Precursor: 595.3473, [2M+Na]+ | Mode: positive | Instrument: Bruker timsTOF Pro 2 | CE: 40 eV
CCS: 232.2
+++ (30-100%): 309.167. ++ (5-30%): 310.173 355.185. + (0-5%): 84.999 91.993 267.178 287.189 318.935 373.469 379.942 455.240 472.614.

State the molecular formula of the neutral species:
C16H22N4O
Fragmentation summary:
309.167 C16H22N4NaO+
Give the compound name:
(1R,2S)-N-[1-(pyridazin-3-yl)piperidin-4-yl]-[1,1'-bi(cyclopropane)]-2-carboxamide
Which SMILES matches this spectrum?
O=C(NC1CCN(c2cccnn2)CC1)C1CC1C1CC1
